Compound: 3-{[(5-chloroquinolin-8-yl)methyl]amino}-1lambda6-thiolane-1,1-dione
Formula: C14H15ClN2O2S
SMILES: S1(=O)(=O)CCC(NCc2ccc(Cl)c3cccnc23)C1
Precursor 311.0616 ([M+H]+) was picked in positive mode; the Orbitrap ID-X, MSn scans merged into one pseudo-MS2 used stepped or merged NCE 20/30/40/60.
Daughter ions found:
311.0627 | 7 [C14H16ClN2O2S+]
194.0369 | 11
176.0262 | 100 [C10H7ClN+]
141.0572 | 64 [C10H7N+]
140.0494 | 11 [C10H6N+]
132.0569 | 4
114.0464 | 14
113.0385 | 7 [C9H5+]
88.0307 | 8
